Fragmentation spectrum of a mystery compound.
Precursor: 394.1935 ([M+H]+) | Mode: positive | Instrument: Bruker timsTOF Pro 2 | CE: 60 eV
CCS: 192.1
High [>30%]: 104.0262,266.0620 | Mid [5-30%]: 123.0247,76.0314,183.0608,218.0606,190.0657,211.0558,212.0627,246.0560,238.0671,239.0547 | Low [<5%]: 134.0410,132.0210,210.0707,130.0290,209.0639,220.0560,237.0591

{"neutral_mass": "393.1853", "precursor_ion": "C23H25FN3O2+", "fragments": "266.0620 C16H9FNO2+, 246.0560 C16H8NO2+, 238.0671 C15H9FNO+", "formula": "C23H24FN3O2", "rdbe": "13", "groups": "amide; primary amine; benzene ring; piperidine; aryl fluoride", "smiles": "CC(N)C1CCCN(C(=O)c2ccccc2-c2ncc(-c3ccccc3F)o2)C1"}
